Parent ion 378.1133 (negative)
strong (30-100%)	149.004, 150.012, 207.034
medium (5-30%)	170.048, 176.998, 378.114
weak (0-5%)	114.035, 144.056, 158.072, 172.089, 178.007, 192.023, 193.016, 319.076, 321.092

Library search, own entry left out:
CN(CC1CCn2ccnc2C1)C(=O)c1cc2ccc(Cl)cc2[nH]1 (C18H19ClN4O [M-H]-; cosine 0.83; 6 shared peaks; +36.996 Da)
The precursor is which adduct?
[M-H]-
Which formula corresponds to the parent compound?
C20H18ClN5O
Any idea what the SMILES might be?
CC(c1ccc(-n2cncn2)cc1)N(C)C(=O)c1cc2cc(Cl)ccc2[nH]1
Instrument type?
Bruker timsTOF Pro 2
CE:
40 eV
CCS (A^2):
197.9
